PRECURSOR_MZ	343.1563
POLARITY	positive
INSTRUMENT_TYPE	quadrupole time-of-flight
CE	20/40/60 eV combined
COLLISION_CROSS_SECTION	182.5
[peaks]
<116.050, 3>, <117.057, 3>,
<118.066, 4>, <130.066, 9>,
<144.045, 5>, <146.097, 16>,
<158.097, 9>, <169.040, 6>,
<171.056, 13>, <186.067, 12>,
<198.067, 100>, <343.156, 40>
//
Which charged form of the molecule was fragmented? [M+H]+
Give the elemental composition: C21H18N4O
Give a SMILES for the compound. c1cncc(C2N(c3ncnc4c3oc3ccccc34)CC23CCC3)c1
